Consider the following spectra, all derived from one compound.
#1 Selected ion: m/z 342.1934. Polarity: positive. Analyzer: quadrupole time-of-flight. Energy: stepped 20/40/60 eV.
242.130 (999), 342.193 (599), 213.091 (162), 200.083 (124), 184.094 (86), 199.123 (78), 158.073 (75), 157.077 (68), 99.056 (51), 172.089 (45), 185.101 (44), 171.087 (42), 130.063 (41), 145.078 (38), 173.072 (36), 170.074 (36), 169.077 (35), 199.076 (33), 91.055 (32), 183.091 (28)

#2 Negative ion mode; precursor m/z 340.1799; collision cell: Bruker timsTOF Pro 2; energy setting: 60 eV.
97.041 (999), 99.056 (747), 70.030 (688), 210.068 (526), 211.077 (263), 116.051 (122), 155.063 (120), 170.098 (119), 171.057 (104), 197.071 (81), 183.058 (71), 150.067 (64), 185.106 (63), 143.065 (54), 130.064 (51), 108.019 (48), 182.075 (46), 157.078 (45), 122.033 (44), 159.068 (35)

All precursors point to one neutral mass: 341.1861 from 342.1934 as [M+H]+, 341.1872 from 340.1799 as [M-H]-.
1. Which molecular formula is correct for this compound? C18H23N5O2
2. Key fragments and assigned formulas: from the [M+H]+ precursor, 242.130 C14H16N3O+, 200.083 C11H10N3O+, 199.123 C13H15N2+, 157.077 C10H9N2+, 99.056 C4H7N2O+
3. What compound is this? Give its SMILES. CCCc1c(NC(=O)N2CCNC(=O)C2)cnn1-c1ccc(C)cc1
